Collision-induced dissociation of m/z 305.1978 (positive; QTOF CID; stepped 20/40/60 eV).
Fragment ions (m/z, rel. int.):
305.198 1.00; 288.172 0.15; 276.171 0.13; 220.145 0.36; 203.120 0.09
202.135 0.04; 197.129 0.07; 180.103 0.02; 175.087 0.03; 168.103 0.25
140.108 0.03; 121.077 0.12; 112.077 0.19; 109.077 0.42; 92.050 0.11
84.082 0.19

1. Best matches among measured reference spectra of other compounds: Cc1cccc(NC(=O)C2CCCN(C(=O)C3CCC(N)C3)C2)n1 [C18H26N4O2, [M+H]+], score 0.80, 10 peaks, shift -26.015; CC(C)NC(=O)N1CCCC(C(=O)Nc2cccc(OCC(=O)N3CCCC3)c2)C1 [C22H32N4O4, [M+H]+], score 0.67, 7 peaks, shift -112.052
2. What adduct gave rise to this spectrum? [M+H]+
3. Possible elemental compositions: C9H24N10S (-0.3 ppm), C16H24N4O2 (+2.0 ppm), C15H28O6 (+6.4 ppm), C9H21FN10O (+7.0 ppm), C13H28N4O2S (-9.1 ppm); 12 CHNOPSFCl formulas within 10 ppm
4. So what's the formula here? C16H24N4O2
5. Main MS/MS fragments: 288.172 C16H22N3O2+, 276.171 C15H22N3O2+, 220.145 C12H18N3O+, 168.103 C9H14NO2+, 121.077 C7H9N2+, 112.077 C6H10NO+, 109.077 C6H9N2+, 84.082 C5H10N+
6. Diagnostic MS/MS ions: 84.082 = tetrahydropyridinium (piperidine type)
7. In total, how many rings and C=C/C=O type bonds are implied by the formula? 7
8. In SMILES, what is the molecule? O=C(Nc1cccc(C)n1)C1CCCN(C(=O)C(C)CN)C1
